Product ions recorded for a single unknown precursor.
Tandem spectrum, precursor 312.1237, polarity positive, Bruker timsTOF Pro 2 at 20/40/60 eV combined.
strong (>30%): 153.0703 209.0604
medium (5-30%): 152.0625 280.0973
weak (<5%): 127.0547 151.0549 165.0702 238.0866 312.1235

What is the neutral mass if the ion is [M+H]+? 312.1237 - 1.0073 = 311.1164 Da.
43 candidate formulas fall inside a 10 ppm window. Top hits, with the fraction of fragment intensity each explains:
C11H17N7O2S -0.1 ppm, 98%
C18H17NO4 +2.1 ppm, 100%
C10H21N3O6S +4.2 ppm, 97%
C12H18N5O3P +5.5 ppm, 98%
C11H14FN7O3 +7.1 ppm, 100%
Fragment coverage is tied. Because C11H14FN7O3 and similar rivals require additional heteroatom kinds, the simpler C18H17NO4 is chosen (+2.1 ppm; RDBE 11).
So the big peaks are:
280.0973 C17H14NO3+, loss of methanol (CH4O)
238.0866 C15H12NO2+, loss of C3H6O2
209.0604 C14H9O2+, loss of C4H9NO2
165.0702 C13H9+, loss of C5H9NO4
153.0703 C12H9+, loss of C6H9NO4
152.0625 C12H8+, loss of C6H10NO4
151.0549 C12H7+, loss of C6H11NO4
The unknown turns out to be methyl 3-({3-methylnaphtho[1,2-b]furan-2-yl}formamido)propanoate; its formula is C18H17NO4 and its SMILES is COC(=O)CCNC(=O)c1oc2c(ccc3ccccc32)c1C.
